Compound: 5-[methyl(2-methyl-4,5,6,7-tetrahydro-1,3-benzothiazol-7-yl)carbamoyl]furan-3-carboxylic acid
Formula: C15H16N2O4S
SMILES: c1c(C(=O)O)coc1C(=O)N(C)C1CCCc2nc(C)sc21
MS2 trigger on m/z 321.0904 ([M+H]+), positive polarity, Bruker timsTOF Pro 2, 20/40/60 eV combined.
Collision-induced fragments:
77.0393 3
92.9977 6 C5HO2+
111.0269 11 C6H7S+
120.9929 3 C6HO3+
138.0379 4 C7H8NS+
139.0032 15 C6H3O4+
152.0350 8 C7H6NO3+
152.0534 55 C8H10NS+
167.0647 3 C8H11N2S+
321.0909 100 C15H17N2O4S+
CCS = 178.4
